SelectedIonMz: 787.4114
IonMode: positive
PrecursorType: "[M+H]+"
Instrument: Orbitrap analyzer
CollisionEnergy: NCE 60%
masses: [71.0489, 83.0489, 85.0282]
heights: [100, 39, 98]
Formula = C39H62O16
Groups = ketone; alcohol; glycoside; steroid-type tetracycle
Smiles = CC(=O)C1=CCC2C3CCC4CC(OC5OC(CO)C(OC6OC(C)C(O)C(O)C6O)C(O)C5OC5OC(CO)C(O)C(O)C5O)CCC4(C)C3CCC12C
